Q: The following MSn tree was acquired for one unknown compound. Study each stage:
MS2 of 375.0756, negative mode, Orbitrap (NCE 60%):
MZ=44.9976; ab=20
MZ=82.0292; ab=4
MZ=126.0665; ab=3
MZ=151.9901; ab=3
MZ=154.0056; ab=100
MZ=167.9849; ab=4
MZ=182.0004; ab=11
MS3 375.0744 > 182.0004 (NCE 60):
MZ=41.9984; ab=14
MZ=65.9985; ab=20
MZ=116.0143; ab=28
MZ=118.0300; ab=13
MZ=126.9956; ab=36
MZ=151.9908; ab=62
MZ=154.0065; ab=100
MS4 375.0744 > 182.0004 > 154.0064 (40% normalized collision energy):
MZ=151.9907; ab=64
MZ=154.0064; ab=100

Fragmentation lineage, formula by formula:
C18H16ClN2O5- -(C10H11NO3)-> C8H5ClNO2- -(CO)-> C7H5ClNO-
1. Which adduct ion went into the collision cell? [M+HCOO]-
2. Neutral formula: C17H15ClN2O3
3. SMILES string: CC(NC(=O)Cn1c(=O)oc2ccc(Cl)cc21)c1ccccc1
